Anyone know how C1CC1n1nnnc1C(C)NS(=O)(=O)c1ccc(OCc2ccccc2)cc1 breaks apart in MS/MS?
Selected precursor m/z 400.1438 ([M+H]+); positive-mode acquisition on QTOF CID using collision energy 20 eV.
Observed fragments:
247.043 , 100 = C13H11O3S+
91.055 , 33 = C7H7+
290.085 , 25 = C15H16NO3S+
400.145 , 21 = C19H22N5O3S+
249.041 , 7
357.102 , 6 = C17H17N4O3S+
111.067 , 4 = C4H7N4+
292.084 , 2
CCS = 200.0
